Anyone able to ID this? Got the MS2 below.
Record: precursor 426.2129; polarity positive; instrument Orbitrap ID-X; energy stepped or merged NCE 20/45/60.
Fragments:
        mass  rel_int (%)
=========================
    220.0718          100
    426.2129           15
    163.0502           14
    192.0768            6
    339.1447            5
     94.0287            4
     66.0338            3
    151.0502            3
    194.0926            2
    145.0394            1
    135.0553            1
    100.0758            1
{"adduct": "[M+H]+", "formula": "C22H27N5O4", "smiles": "c1c(C(=O)Nc2ccc(CCN3CCOCC3)cc2)n(C)c2c1c(=O)n(C)c(=O)n2C"}
